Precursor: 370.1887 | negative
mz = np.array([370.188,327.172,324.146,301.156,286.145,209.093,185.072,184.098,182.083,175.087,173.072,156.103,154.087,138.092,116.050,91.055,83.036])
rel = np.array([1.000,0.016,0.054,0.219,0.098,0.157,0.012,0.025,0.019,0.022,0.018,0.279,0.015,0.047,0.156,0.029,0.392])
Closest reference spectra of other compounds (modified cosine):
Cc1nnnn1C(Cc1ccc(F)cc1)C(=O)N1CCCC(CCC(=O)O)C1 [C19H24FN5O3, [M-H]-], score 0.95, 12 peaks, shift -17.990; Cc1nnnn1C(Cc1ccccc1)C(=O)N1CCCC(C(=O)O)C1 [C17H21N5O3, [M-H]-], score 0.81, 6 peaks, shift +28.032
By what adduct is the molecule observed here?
[M-H]-
What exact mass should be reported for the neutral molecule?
371.1957
Formula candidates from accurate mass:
C19H25N5O3 (+0.6 ppm), C11H29N7O5S (+2.4 ppm), C16H35Cl2N3S (+8.4 ppm), C14H23F2N9O (-9.1 ppm); 49 CHNOPSFCl formulas within 10 ppm
Neutral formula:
C19H25N5O3
RDBE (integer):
10
SMILES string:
n1nc(C)n(C(Cc2ccccc2)C(=O)N2CCCC(CCC(=O)O)C2)n1
Instrument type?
Bruker timsTOF Pro 2
Which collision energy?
stepped 20/40/60 eV
CCS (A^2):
187.7
